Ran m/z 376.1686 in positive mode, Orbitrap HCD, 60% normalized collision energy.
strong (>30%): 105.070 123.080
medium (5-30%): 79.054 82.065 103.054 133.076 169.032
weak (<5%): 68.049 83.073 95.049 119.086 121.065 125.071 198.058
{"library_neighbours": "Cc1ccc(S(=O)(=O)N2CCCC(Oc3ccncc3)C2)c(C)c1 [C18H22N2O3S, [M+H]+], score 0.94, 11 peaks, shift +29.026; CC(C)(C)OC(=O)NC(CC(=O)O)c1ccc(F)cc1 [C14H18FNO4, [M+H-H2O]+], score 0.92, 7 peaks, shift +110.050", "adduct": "[M+H]+", "neutral_mass": "375.1617", "candidate_formulas": "C19H25N3O3S (-0.9 ppm), C19H28ClF2NS (+3.8 ppm), C11H24ClF2N7O3 (+4.3 ppm); 40 CHNOPSFCl formulas within 5 ppm", "formula": "C19H25N3O3S", "fragments": "169.032 C8H9O2S+, 133.076 C8H9N2+, 105.070 C8H9+, 103.054 C8H7+, 82.065 C5H8N+", "groups": "sulfonamide; benzene ring; piperidine; pyrimidine", "smiles": "Cc1ccc(C)c(S(=O)(=O)N2CCCC(Oc3cc(C)nc(C)n3)C2)c1"}
